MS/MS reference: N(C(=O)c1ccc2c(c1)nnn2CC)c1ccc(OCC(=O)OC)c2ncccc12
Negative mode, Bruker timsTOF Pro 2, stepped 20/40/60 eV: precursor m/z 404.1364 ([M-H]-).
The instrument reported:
- 5-30%: 129.046 [C8H5N2-], 157.041 [C9H5N2O-], 187.051 [C10H7N2O2-], 215.083 [C12H11N2O2-], 300.114, 301.121, 303.101, 329.117, 404.135 [C21H18N5O4-]
- 30-100%: 185.036 [C10H5N2O2-], 331.107
